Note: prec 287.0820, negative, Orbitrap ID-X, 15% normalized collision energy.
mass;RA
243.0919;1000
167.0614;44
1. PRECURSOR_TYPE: [M-H]-
2. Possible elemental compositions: C8H18F2N4OS2 (+0.9 ppm), C10H22ClFN2S2 (-1.5 ppm), C18H12N2O2 (-2.1 ppm), C9H14FN6O2P (-2.5 ppm), C11H9FN8O (+3.3 ppm); 24 CHNOPSFCl formulas within 5 ppm
3. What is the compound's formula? C18H12N2O2
4. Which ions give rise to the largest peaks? 243.0919 C17H11N2-; 167.0614 C11H7N2-
5. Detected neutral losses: CO2 (carbon dioxide) to 243.0919
6. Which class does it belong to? Substituted pyrroles
7. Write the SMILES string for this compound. N#CC(=Cc1cn(-c2ccccc2)c2ccccc12)C(=O)O
